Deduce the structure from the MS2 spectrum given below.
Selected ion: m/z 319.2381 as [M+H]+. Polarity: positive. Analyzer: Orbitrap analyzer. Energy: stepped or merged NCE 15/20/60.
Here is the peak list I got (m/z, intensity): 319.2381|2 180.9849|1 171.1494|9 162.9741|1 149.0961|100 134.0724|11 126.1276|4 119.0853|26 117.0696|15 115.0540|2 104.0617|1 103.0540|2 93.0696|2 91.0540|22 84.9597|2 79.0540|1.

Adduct [M+H]+ -> M = 319.2381 - 1.0073 = 318.2308 Da
5 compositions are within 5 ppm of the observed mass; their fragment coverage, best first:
C19H30N2O2 +0.3 ppm, 98%
C14H31ClN6 +3.0 ppm, 58%
C16H31FN2O3 -3.3 ppm, 7%
C12H30N8S -1.9 ppm, 4%
Alternative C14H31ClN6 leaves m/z 171.1494 unexplained; C19H30N2O2 annotates it as C9H19N2O+.
With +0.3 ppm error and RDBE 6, C19H30N2O2 fits the fragments better than the alternatives.
Reading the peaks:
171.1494 C9H19N2O+, loss of C10H12O
149.0961 C10H13O+, loss of C9H18N2O
134.0724 C9H10O+, loss of C10H21N2O
126.1276 C8H16N+, loss of C11H15NO2
119.0853 C9H11+, loss of C10H20N2O2
117.0696 C9H9+, loss of C10H22N2O2
91.0540 C7H7+, loss of C12H24N2O2; benzyl/tropylium
It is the C19H30N2O2 compound drawn as COc1ccc(C)cc1C(C)NC(=O)C(N)CC1CCCCC1.
